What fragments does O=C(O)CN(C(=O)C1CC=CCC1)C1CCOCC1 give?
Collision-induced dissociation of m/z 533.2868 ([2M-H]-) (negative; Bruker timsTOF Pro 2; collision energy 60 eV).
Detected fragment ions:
222.150|1.000 (C13H20NO2-);158.082|0.773 (C7H12NO3-);138.093|0.306 (C8H12NO-);266.141|0.116 (C14H20NO4-);174.129|0.105 (C12H16N-);142.087|0.091 (C7H12NO2-);192.140|0.051 (C12H18NO-);164.108|0.037 (C10H14NO-);114.095|0.031;204.141|0.023 (C13H18NO-)
